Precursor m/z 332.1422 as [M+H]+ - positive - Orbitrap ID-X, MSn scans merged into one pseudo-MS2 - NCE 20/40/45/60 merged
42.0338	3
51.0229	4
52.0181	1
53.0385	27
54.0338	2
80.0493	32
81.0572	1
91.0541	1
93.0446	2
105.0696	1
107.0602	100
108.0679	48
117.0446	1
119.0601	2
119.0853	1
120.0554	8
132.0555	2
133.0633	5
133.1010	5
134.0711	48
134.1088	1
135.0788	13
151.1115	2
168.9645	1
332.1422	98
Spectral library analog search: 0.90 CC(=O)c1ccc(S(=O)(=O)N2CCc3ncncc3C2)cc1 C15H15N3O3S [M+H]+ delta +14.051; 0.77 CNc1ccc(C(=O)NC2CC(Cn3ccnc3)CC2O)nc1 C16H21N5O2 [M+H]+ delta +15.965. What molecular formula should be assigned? C17H21N3O2S. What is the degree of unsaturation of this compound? 9. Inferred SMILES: c1ncnc2c1CN(S(=O)(=O)c1c(C)c(C)cc(C)c1C)CC2.
